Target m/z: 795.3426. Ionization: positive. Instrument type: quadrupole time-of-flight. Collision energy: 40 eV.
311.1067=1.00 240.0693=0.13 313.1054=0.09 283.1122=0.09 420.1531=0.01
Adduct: [2M+H]+
Formula: C18H27N3O5S
Fragments: 240.0693 C11H14NO3S+
Smiles: CCN(CC)S(=O)(=O)c1ccc(C(=O)N(C)CC(=O)N2CCOCC2)cc1
Name: 4-(diethylsulfamoyl)-N-methyl-N-[2-(morpholin-4-yl)-2-oxoethyl]benzamide
